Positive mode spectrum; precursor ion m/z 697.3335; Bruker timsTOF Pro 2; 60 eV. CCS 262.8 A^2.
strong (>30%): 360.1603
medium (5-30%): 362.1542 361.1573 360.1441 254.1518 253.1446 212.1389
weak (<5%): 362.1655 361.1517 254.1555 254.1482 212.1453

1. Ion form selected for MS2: [2M+Na]+
2. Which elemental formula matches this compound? C18H27NO3S
3. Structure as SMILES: CC(C)S(=O)(=O)CC(=O)NC1CCCCC1Cc1ccccc1
